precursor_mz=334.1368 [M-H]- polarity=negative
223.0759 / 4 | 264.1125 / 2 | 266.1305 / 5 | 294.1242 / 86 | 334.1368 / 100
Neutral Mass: 335.1445
Formula: C17H19F2N3O2
Precursor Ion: C17H18F2N3O2-
Name: N-[5-(difluoromethyl)-1-phenyl-1H-pyrazol-4-yl]-3-(oxolan-2-yl)propanamide
Smiles: O=C(CCC1CCCO1)Nc1cnn(-c2ccccc2)c1C(F)F
Instrument: Bruker timsTOF Pro 2
Collision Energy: 20 eV
Ccs: 203.4
